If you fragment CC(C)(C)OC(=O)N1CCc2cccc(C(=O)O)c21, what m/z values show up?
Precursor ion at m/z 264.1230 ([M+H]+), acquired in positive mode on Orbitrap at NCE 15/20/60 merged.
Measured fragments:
Abundant (>30%): 118.0648 [C8H8N+], 146.0598 [C9H8NO+], 164.0706 [C9H10NO2+]
Less abundant (5-30%): 91.0539 [C7H7+], 133.0517 [C8H7NO+]
Low abundance (<5%): 57.0696 [C4H9+]
